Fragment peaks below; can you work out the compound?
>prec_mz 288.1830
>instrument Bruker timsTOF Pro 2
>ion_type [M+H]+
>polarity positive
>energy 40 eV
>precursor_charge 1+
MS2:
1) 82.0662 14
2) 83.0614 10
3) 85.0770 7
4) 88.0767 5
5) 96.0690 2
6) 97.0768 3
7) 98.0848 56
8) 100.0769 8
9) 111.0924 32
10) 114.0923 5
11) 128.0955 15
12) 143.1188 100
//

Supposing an [M+H]+ ion, M works out to 288.1830 - 1.0073 = 287.1757 Da.
Candidates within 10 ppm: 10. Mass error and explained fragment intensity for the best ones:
C12H22FN5O2 -0.1 ppm, 100%
C13H26N3O2P -1.9 ppm, 100%
C15H21N5O +3.9 ppm, 100%
Coverage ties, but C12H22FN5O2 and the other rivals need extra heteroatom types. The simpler C15H21N5O is right (+3.9 ppm; RDBE 8).
Identify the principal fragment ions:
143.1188 C7H15N2O+, loss of C8H7N3
111.0924 C6H11N2+, loss of C9H11N3O
98.0848 C5H10N2+, loss of C10H12N3O
83.0614 C4H7N2+, loss of C11H15N3O
82.0662 C5H8N+, loss of C10H14N4O
Here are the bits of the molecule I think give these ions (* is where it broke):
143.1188 *CN1CCNCC1COC
111.0924 *CC1CNCCN1C*
83.0614 *C1CNCCN1*
Final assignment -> 2-(methoxymethyl)-1-[(1-phenyl-1H-1,2,4-triazol-5-yl)methyl]piperazine, C15H21N5O, COCC1CNCCN1Cc1ncnn1-c1ccccc1
